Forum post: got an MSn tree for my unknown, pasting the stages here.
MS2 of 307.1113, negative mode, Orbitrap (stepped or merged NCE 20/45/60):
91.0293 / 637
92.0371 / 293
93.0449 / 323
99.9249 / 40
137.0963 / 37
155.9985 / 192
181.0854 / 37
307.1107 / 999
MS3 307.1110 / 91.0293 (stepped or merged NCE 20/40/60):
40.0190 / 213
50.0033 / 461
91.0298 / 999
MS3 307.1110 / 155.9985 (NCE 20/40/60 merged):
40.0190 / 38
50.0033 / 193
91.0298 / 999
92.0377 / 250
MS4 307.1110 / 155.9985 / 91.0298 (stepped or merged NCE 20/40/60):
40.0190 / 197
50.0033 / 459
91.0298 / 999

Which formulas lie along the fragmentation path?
C15H19N2O3S-, minus C10H16O3S gives C5H3N2-
Adduct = [M-H]-
Formula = C15H20N2O3S
Smiles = CC1(C)C2CCC1(CS(=O)(=O)Nc1ccccn1)C(=O)C2
